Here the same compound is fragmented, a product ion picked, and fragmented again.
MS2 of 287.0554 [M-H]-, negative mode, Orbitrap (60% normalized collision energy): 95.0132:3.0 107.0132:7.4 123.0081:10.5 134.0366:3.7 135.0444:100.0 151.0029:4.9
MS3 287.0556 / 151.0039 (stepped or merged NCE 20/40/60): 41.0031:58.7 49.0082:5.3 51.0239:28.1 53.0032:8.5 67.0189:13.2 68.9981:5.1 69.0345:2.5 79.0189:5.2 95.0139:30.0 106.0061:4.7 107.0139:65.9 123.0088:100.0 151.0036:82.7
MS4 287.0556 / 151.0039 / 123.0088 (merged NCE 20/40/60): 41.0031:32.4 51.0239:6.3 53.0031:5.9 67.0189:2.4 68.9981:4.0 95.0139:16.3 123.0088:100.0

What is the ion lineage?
C15H11O6-, minus C8H8O2 gives C7H3O4-, minus CO gives C6H3O3-
Formula: C15H12O6. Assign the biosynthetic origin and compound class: Shikimates and Phenylpropanoids > Flavonoids. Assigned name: Isookanin. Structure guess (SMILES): O=C1CC(c2ccc(O)c(O)c2)Oc2c1ccc(O)c2O.
